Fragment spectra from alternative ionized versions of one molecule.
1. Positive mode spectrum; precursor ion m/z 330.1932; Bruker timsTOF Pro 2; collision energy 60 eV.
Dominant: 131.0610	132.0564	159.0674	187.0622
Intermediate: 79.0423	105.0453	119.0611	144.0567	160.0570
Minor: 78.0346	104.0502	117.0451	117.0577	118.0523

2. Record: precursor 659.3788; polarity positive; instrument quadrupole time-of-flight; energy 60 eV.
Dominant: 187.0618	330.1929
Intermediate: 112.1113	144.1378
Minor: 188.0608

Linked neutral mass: 329.1859 from 330.1932 as [M+H]+, 329.1858 from 659.3788 as [2M+H]+
Suggest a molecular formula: C17H23N5O2. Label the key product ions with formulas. from the [2M+H]+ precursor, 330.1929 C17H24N5O2+; 187.0618 C9H7N4O+; 144.1378 C8H18NO+; 112.1113 C7H14N+. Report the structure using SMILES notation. COC1CCN(C(=O)Nc2cnn(-c3ccncc3)c2)CC1(C)C.
